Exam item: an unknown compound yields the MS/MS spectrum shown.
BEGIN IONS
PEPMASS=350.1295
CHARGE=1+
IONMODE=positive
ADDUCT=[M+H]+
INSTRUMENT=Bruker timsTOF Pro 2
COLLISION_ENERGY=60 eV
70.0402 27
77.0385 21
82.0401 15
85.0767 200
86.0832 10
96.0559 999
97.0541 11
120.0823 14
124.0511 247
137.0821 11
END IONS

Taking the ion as [M+H]+, the neutral mass is 350.1295 - 1.0073 = 349.1222 Da.
Of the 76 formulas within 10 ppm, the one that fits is C15H19N5O3S (+3.9 ppm, RDBE 9).
Interpretation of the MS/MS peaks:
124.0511 C5H6N3O+, loss of C10H14N2O2S
96.0559 C4H6N3+, loss of C11H14N2O3S
85.0767 C4H9N2+, loss of C11H11N3O3S
The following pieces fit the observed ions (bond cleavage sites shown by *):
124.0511 *C(=O)CCc1nnc[nH]1
96.0559 *CCc1nnc[nH]1
85.0767 *N1CCN(*)CC1
Taken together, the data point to O=C(CCc1nnc[nH]1)N1CCN(S(=O)(=O)c2ccccc2)CC1 (C15H19N5O3S).
